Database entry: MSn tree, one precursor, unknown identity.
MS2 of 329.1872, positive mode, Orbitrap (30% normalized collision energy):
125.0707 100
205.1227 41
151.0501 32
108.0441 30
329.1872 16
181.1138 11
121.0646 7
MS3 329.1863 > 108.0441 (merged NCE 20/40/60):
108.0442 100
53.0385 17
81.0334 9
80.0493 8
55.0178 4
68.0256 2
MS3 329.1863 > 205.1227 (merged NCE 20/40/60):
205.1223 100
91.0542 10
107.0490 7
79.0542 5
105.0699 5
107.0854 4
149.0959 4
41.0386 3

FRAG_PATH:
C19H25N2O3+ -(C13H19NO2)-> C6H6NO+
C19H25N2O3+ -(C6H8N2O)-> C13H17O2+
Adduct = [M+H]+
Formula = C19H24N2O3
Smiles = CC(=NNC(=O)c1cc(C(C)C)cc(C(C)C)c1O)c1ccco1
